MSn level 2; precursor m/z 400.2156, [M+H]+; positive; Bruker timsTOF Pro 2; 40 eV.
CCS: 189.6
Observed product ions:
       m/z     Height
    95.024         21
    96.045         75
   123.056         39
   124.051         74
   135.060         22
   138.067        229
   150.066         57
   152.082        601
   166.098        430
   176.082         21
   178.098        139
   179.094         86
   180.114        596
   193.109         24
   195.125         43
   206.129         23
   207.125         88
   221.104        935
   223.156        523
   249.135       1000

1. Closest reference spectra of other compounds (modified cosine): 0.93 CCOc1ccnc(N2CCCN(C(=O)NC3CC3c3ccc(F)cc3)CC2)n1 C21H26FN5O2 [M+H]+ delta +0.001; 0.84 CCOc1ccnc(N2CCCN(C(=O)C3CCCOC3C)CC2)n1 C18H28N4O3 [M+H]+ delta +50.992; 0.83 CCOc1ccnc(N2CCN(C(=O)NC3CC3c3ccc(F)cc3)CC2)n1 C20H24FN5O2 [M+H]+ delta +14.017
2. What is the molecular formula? C21H26FN5O2
3. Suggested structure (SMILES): c1cc(F)cc(C2CC2NC(=O)N2CCCN(c3nccc(OCC)n3)CC2)c1
